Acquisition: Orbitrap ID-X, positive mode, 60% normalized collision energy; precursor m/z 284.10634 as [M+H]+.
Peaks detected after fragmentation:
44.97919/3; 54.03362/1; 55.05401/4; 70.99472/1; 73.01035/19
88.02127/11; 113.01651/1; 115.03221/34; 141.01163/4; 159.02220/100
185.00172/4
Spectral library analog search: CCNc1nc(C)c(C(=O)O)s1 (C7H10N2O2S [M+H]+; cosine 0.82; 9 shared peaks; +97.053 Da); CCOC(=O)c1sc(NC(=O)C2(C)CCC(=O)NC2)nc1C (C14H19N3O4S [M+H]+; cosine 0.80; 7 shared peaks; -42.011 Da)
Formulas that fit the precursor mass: C12H17N3O3S (0.0 ppm), C10H11F2N7O (-0.9 ppm), C12H14F5NO (-1.7 ppm), C10H19FNO5P (+2.0 ppm), C15H13F4N (+2.3 ppm); 14 CHNOPSFCl formulas within 5 ppm
Determine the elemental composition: C12H17N3O3S
Fragment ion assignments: 185.00172 C6H5N2O3S+; 159.02220 C5H7N2O2S+; 141.01163 C5H5N2OS+; 115.03221 C4H7N2S+; 55.05401 C4H7+
Detected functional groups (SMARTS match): ester, urea, thiazole
Predicted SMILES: CCOC(=O)c1sc(NC(=O)NCC2CC2)nc1C
